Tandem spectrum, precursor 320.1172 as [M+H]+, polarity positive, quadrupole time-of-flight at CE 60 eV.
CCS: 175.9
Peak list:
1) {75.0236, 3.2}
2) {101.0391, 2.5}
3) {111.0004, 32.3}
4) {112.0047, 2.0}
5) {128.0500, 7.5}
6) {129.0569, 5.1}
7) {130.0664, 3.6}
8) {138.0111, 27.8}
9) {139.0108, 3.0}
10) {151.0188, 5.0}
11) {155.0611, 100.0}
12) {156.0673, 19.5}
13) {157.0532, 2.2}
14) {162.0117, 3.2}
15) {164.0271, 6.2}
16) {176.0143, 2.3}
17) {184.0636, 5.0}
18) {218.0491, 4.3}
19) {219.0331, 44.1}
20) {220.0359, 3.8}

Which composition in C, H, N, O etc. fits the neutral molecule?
C16H18ClN3O2
Annotation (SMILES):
Cc1cn(-c2ccccc2Cl)nc1C(=O)NC1(C)CCOC1
